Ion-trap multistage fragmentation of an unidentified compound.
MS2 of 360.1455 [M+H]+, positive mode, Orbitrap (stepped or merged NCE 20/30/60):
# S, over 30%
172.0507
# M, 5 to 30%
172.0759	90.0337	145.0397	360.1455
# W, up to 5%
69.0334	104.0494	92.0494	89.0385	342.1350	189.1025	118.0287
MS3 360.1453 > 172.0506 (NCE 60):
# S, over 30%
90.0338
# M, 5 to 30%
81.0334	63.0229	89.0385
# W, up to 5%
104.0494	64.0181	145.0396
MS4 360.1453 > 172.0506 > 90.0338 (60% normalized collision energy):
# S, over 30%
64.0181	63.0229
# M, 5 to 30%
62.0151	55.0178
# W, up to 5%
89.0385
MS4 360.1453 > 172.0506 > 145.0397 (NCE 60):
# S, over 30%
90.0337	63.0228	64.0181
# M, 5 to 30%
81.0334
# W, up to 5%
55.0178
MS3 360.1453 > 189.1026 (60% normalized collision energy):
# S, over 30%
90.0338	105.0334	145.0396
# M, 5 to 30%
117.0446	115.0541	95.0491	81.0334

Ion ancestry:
C20H18N5O2+ -(C11H12N2O)-> C9H6N3O+ -(C3H2N2O)-> C6H4N+
C20H18N5O2+ -(C11H12N2O)-> C9H6N3O+ -(CHN)-> C8H5N2O+
C20H18N5O2+ -(C9H5N3O)-> C11H13N2O+
FORMULA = C20H17N5O2
SMILES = O=C(NCCc1coc(-c2ccccc2)n1)c1ccccc1-n1cncn1
